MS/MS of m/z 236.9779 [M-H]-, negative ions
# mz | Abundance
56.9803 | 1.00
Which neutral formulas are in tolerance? C10H7O3PS (-0.7 ppm), C11H7ClO2S (-1.5 ppm), C7H5F2O5P (+3.8 ppm); 12 CHNOPSFCl formulas within 5 ppm. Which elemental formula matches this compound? C11H7ClO2S. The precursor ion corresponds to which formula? C11H6ClO2S-. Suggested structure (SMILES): O=C(O)c1ccc(-c2ccc(Cl)cc2)s1. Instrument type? Orbitrap ID-X. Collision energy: NCE 60.
